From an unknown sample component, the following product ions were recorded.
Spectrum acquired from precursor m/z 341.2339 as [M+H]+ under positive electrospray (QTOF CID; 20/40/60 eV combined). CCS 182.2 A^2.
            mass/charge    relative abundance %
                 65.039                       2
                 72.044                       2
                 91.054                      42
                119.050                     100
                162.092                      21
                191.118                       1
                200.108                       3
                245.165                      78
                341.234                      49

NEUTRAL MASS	340.2263
PRECURSOR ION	C20H29N4O+
FORMULA	C20H28N4O
RDBE	9
GROUPS	amide, tertiary amine, benzene ring, pyrrolidine, pyrazole
SMILES	C(C1CCCN1Cc1cccc(C(=O)N(C)C)c1)n1nc(C)cc1C
